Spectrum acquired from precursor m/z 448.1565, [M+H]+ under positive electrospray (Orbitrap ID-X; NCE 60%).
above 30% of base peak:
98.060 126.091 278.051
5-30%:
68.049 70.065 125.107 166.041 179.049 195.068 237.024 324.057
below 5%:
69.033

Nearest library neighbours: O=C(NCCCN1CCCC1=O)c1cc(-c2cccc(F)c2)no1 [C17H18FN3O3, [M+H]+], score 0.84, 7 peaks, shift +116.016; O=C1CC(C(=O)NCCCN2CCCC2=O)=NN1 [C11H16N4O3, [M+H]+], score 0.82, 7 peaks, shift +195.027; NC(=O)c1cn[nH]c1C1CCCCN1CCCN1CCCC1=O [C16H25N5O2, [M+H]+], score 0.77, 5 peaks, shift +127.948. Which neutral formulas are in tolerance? C21H26ClN5O2S (-0.8 ppm), C13H28Cl2FN9OS (-1.4 ppm), C18H32ClF2NO3S2 (+2.7 ppm), C17H27FN5O4PS (-2.9 ppm), C15H28Cl2F5N3O2 (+3.0 ppm); 108 CHNOPSFCl formulas within 5 ppm. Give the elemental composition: C21H26ClN5O2S. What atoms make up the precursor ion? C21H27ClN5O2S+. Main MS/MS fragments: 278.051 C13H13ClN3S+, 126.091 C7H12NO+, 98.060 C5H8NO+. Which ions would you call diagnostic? 70.065 = pyrrolinium (proline/pyrrolidine immonium). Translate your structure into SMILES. O=C(NCCCN1CCCC1=O)c1csc(N2CCN(c3ccc(Cl)cc3)CC2)n1.
